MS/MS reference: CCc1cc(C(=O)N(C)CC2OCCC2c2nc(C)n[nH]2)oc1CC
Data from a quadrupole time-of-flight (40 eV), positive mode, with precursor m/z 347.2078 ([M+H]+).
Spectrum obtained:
abundant | 151.0762 [C9H11O2+] / 166.0984 [C8H12N3O+]
less abundant | 124.0876 [C6H10N3+] / 136.0879 [C7H10N3+] / 138.1033 [C7H12N3+] / 164.0824 [C8H10N3O+]
low abundance | 95.0861 [C7H11+] / 122.0721 [C6H8N3+] / 148.0878 [C8H10N3+] / 182.1181 [C10H16NO2+]
